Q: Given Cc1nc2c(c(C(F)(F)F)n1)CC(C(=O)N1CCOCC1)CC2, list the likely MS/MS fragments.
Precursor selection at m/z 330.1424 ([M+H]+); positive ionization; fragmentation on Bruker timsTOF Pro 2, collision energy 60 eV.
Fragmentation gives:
strong (>30%): 215.080 [C10H10F3N2+] 213.064 [C10H8F3N2+] 200.056 [C9H7F3N2+] 154.047 [C8H6F2N+] 195.073 [C10H9F2N2+] 127.036 174.053 [C8H7F3N+]
medium (5-30%): 134.040 104.050 [C7H6N+] 146.084 [C9H10N2+] 145.077 [C9H9N2+] 118.065 [C8H8N+] 77.039 163.067 [C9H8FN2+] 143.061 [C9H7N2+] 79.054 88.076 [C4H10NO+] 155.055 180.050 [C9H6F2N2+] 147.041
Collision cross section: 172.5
